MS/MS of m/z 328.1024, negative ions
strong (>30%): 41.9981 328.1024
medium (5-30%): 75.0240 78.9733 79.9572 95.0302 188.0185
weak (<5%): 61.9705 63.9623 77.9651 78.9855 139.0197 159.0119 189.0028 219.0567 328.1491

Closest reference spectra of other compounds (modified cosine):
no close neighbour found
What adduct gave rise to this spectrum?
[M-H]-
Provide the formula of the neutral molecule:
C15H20FNO4S
Assigned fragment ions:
188.0185 C7H7FNO2S-; 95.0302 C6H4F-; 79.9572 O3S-; 78.9733 HNO2S-; 77.9651 NO2S-; 75.0240 C6H3-; 63.9623 O2S-; 41.9981 CNO-
Can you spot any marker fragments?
41.9981 = cyanate
Which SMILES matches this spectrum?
N(C(=O)CCC1CCCOC1)S(=O)(=O)Cc1cccc(F)c1
Instrument:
Orbitrap ID-X, MSn scans merged into one pseudo-MS2
Collision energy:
stepped or merged NCE 20/40/45/60
